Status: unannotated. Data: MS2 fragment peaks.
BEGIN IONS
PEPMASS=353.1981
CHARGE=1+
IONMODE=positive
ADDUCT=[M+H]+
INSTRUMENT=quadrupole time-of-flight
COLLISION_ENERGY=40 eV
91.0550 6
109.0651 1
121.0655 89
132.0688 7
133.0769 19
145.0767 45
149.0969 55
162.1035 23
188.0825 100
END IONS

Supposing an [M+H]+ ion, M works out to 353.1981 - 1.0073 = 352.1908 Da.
Accurate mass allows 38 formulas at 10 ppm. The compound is C20H24N4O2 (+2.5 ppm, 11 rings plus double bonds).
Fragment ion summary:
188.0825 C10H10N3O+, loss of C10H15NO
162.1035 C9H12N3+, loss of C11H13NO2
149.0969 C10H13O+, loss of C10H12N4O
145.0767 C9H9N2+, loss of C11H16N2O2
133.0769 C8H9N2+, loss of C12H16N2O2
132.0688 C8H8N2+, loss of C12H17N2O2
121.0655 C8H9O+, loss of C12H16N4O
Assign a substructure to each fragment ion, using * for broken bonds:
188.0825 *C(=O)NCCc1cn2ccccc2n1
162.1035 *NCCc1cn2ccccc2n1
149.0969 *C(CC)c1ccc(OC)cc1
145.0767 *CCc1cn2ccccc2n1
Structure: CCC(NC(=O)NCCc1cn2ccccc2n1)c1ccc(OC)cc1 (C20H24N4O2).
Stereochemistry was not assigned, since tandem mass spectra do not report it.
